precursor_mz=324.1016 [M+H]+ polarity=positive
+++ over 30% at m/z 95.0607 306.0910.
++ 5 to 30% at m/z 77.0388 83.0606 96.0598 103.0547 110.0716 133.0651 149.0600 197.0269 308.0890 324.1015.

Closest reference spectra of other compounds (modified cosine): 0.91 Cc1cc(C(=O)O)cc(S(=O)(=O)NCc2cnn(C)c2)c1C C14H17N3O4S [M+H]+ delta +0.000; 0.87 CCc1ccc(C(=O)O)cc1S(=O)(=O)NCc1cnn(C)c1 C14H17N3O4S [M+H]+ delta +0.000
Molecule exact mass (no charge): 323.0940
Determine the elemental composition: C14H17N3O4S
What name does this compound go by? 2-ethyl-5-{[(1-methyl-1H-pyrazol-4-yl)methyl]sulfamoyl}benzoic acid
SMILES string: CCc1ccc(S(=O)(=O)NCc2cnn(C)c2)cc1C(=O)O
Instrument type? Bruker timsTOF Pro 2
Which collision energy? 20/40/60 eV combined
Collision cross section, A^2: 167.3
